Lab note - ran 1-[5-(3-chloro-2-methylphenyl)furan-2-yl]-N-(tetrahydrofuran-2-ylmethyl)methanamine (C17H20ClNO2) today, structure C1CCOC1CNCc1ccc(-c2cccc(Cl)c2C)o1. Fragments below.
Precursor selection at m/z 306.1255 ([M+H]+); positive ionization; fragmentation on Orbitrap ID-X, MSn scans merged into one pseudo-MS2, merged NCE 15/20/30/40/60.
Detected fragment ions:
205.0415 100
141.0698 39
142.0776 38
115.0541 24
125.0152 14
162.0230 7
153.0100 5
51.0229 4
79.0178 4
168.0569 3
203.0258 3
89.0385 2
